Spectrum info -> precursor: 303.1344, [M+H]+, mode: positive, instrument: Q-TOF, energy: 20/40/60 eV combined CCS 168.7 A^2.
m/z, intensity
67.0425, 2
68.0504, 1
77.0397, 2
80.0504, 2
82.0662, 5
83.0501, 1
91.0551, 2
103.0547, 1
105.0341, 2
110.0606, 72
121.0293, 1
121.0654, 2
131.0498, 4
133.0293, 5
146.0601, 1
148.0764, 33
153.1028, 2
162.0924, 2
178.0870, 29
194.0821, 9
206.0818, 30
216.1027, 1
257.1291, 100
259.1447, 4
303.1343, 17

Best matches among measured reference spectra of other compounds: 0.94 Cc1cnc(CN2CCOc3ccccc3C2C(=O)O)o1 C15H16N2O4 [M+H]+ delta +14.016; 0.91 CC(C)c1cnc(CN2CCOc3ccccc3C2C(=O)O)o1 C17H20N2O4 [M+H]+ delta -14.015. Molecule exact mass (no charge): 302.1267. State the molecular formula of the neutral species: C16H18N2O4. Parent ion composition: C16H19N2O4+. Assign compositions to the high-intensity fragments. 257.1291 C15H17N2O2+, 206.0818 C11H12NO3+, 178.0870 C10H12NO2+, 148.0764 C9H10NO+, 110.0606 C6H8NO+. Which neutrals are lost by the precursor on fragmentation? CH2O2 (formic acid (or H2O + CO)) to 257.1291. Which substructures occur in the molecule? carboxylic acid; tertiary amine; benzene ring. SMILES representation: CCc1cnc(CN2CCOc3ccccc3C2C(=O)O)o1.
